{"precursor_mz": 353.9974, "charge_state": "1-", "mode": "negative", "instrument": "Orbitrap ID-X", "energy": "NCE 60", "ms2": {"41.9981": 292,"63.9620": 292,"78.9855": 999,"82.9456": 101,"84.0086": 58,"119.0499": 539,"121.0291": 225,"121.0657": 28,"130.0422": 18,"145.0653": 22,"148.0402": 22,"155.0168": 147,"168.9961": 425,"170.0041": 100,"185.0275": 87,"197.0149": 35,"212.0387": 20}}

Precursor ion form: [M-H]-. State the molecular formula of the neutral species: C12H15Cl2NO5S. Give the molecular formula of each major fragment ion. 185.0275 C8H9O3S-; 168.9961 C7H5O3S-; 155.0168 C7H7O2S-; 119.0499 C8H7O-; 82.9456 CHCl2-; 78.9855 CH3O2S-; 63.9620 O2S-; 41.9981 CNO-. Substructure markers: 41.9981 = cyanate. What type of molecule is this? Benzene and substituted derivatives / Benzenesulfonyl compounds. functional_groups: amide; sulfone; alcohol; benzene ring. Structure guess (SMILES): O=C(NC(CO)C(O)c1ccc(S(C)(=O)=O)cc1)C(Cl)Cl. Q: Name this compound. thiamphenicol.
